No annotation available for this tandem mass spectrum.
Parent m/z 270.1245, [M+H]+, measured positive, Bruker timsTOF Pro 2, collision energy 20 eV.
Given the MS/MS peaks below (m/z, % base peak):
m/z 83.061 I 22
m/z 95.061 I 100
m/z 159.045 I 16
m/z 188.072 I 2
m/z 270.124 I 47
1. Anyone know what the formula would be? C15H15N3O2
2. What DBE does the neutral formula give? 10
3. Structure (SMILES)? Cc1ccc2oc(C(=O)NCc3cnn(C)c3)cc2c1
